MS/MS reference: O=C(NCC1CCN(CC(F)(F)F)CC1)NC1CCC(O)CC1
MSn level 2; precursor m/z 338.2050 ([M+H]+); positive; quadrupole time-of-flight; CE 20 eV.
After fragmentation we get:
<peak_list>
<ion mz="116.108" intensity="135"/>
<ion mz="180.100" intensity="251"/>
<ion mz="197.127" intensity="68"/>
<ion mz="223.106" intensity="999"/>
<ion mz="338.206" intensity="710"/>
</peak_list>
Collision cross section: 182.2
